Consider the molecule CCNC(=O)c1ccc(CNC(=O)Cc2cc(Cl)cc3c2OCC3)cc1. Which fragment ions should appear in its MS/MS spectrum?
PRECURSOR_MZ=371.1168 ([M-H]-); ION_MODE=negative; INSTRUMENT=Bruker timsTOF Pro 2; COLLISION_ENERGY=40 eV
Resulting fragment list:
167.0275 100 [C9H8ClO-]
193.0065 31 [C10H6ClO2-]
210.0336 14 [C10H9ClNO2-]
104.0500 2 [C7H6N-]
CCS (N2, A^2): 184.3
